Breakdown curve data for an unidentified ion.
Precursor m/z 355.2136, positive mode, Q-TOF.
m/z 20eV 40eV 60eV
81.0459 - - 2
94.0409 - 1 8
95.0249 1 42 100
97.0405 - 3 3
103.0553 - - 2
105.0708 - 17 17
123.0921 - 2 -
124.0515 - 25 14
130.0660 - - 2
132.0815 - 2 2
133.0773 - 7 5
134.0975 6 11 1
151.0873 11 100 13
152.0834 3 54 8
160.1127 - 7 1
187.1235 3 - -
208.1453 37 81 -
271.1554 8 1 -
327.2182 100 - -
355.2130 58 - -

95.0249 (C4H3N2O+) becomes the base peak at high energy, while 327.2182 (C19H27N4O+) holds that role at low energy.
adduct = [M+H]+
fragments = 327.2182 C19H27N4O+, 208.1453 C11H18N3O+, 152.0834 C7H10N3O+, 151.0873 C8H11N2O+, 134.0975 C9H12N+, 124.0515 C5H6N3O+, 105.0708 C8H9+, 95.0249 C4H3N2O+
formula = C20H26N4O2
smiles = CC(C)Cn1nccc1C(=O)N1CCCNC(=O)C1Cc1ccccc1
